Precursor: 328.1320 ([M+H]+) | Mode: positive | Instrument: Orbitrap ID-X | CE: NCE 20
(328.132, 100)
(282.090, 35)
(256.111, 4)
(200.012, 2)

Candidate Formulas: C12H23F2N3OS2 (-1.0 ppm), C14H21N3O4S (-1.7 ppm), C15H22FN3S2 (+2.5 ppm), C22H17NO2 (-3.7 ppm), C20H16F3N (+3.8 ppm); 23 CHNOPSFCl formulas within 5 ppm
Formula: C14H21N3O4S
Neutral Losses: C2H6O (ethanol) to 282.090
Smiles: CCOC(=O)NS(=O)(=O)c1cnccc1NC1CCCCC1
